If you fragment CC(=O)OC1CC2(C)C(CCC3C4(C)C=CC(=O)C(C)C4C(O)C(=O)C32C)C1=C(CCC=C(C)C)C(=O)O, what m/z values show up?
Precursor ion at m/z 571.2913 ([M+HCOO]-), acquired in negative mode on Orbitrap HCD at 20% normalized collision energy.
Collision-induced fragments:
(59.013, 42); (121.065, 9); (421.273, 27); (465.263, 56); (481.294, 27); (483.273, 7); (525.284, 100)
